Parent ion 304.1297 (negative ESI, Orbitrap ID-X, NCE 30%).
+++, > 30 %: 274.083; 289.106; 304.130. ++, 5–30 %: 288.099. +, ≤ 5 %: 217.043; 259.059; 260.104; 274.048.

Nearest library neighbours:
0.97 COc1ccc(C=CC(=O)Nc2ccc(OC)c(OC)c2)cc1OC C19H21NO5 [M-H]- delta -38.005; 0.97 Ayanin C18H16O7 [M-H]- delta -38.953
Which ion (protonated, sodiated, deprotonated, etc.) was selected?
[M-H]-
Computed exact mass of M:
305.1376
Candidate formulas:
C13H21F2N3OS (-1.2 ppm), C15H19N3O4 (-1.9 ppm), C15H25ClFNS (-3.4 ppm), C14H22F2NO2P (+4.4 ppm); 13 CHNOPSFCl formulas within 5 ppm
MolecularFormula:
C15H19N3O4
Any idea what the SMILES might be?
c1(C(=O)Nc2cc(C)nn2C)cc(OC)c(OC)c(OC)c1
